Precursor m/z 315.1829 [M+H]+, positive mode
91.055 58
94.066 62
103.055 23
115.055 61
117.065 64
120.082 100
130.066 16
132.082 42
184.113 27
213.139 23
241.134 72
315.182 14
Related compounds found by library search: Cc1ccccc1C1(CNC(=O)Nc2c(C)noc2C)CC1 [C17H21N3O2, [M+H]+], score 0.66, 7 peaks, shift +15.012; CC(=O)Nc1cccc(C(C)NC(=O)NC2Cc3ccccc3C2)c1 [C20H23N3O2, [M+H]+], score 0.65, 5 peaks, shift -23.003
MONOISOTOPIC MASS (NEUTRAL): 314.1743
Formulas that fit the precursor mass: C10H22N10S (+2.1 ppm), C17H22N4O2 (+4.3 ppm), C12H20F2N8 (-7.2 ppm); 26 CHNOPSFCl formulas within 10 ppm
Formula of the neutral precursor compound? C17H22N4O2
Note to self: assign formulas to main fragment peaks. 132.082 C9H10N+; 130.066 C9H8N+; 120.082 C8H10N+; 115.055 C9H7+; 103.055 C8H7+; 91.055 C7H7+
Molecular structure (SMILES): CCOC(CNC(=O)Cn1cc(C2CC2)nn1)c1ccccc1
MS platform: Bruker timsTOF Pro 2
Energy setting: stepped 20/40/60 eV
